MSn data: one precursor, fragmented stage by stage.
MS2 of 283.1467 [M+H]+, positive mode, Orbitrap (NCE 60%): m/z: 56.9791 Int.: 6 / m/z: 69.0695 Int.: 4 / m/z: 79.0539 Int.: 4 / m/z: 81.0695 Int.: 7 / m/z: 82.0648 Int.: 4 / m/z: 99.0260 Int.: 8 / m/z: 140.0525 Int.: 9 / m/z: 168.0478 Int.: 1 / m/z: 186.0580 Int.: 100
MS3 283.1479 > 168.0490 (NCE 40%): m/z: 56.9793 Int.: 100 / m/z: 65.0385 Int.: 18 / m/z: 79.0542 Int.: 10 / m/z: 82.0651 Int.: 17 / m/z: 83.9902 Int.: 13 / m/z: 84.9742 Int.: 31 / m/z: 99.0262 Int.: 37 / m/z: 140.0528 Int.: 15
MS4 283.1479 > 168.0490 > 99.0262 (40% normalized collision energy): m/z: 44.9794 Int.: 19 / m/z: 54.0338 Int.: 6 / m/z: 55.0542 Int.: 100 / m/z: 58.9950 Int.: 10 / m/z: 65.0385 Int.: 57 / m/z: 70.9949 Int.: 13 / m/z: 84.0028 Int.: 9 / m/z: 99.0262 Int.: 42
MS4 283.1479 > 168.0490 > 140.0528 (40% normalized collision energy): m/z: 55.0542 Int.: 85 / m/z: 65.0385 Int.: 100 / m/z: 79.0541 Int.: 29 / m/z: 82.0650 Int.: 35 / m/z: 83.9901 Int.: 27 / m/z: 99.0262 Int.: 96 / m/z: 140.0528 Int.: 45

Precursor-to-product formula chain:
C14H23N2O2S+ -(C6H13NO)-> C8H10NOS+ -(CO)-> C7H10NS+
- Which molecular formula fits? C14H22N2O2S
- Resolved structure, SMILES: CC(C)Cc1nc(C(=O)NC2(C)CCOCC2)cs1
